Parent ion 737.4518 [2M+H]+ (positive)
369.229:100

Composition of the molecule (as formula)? C21H28N4O2
What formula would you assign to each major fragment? 369.229 C21H29N4O2+
MS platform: Bruker timsTOF Pro 2
Collision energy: 20 eV
CCS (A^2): 282.8
